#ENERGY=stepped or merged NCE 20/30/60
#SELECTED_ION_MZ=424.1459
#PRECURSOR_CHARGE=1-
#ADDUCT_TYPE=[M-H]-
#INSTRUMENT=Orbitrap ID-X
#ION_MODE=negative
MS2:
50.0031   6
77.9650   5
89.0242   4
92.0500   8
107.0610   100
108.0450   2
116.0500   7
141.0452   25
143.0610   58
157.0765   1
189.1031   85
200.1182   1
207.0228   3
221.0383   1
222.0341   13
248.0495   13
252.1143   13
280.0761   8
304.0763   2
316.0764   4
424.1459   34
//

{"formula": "C21H23N5O3S", "smiles": "Cc1ccc(NC(=O)C2CCCN(S(=O)(=O)c3cnn(-c4ccccc4)c3)C2)nc1"}
